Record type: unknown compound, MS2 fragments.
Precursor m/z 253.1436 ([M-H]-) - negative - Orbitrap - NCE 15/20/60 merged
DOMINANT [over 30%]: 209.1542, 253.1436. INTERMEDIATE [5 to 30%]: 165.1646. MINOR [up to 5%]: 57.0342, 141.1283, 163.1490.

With [M-H]- as the ion type, we get M = 253.1436 + 1.0073 = 254.1509.
For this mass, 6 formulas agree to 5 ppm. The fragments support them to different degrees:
C9H23ClN4O2 -0.3 ppm, 4%
C15H23FS +1.7 ppm, 6%
C12H24F2OS -2.8 ppm, 9%
C14H22O4 -3.7 ppm, 100%
Unlike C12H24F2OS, C14H22O4 can explain m/z 209.1542, namely as C13H21O2-.
Chosen: C14H22O4. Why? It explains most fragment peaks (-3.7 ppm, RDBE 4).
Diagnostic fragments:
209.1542 C13H21O2-, loss of carbon dioxide (CO2)
165.1646 C12H21-, loss of C2O4
Product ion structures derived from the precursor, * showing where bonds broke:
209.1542 *C1C(=C)C(=O)OC1CCCCCCCC
What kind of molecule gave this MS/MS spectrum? Lactones / Gamma butyrolactones
Assigned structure C=C1C(=O)OC(CCCCCCCC)C1C(=O)O; molecular formula C14H22O4.
